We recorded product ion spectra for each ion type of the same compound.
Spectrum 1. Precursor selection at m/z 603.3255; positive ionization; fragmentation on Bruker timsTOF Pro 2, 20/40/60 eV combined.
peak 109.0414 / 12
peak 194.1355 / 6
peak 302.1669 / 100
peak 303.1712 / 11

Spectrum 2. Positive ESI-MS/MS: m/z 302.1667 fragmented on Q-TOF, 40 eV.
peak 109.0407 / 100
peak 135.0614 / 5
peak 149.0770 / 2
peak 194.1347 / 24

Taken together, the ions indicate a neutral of 301.1591 from 603.3255 as [2M+H]+; 301.1594 from 302.1667 as [M+H]+.
Question: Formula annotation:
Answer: C17H20FN3O
Question: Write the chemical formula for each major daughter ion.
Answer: from the [2M+H]+ precursor, 302.1669 C17H21FN3O+
Question: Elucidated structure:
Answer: Cc1[nH]ncc1C(=O)N1CCC(Cc2ccc(F)cc2)CC1
